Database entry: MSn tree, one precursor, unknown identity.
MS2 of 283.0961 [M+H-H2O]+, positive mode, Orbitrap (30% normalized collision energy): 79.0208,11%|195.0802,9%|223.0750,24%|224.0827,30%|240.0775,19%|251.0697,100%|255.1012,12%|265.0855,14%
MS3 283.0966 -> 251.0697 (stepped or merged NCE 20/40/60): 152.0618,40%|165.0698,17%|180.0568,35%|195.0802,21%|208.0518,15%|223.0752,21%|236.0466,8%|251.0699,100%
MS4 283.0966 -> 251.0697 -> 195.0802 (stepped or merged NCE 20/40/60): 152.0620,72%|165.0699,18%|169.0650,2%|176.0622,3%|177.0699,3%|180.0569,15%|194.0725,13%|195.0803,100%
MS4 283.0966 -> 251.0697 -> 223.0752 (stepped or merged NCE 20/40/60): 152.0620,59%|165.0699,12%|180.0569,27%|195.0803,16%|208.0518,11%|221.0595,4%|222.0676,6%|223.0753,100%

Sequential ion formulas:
C17H15O4+ -(CH4O)-> C16H11O3+ -(C2O2)-> C14H11O+
C17H15O4+ -(CH4O)-> C16H11O3+ -(CO)-> C15H11O2+
Assigned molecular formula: C17H16O5. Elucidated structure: COc1cccc(C(O)C2OC(=O)c3ccccc32)c1OC.
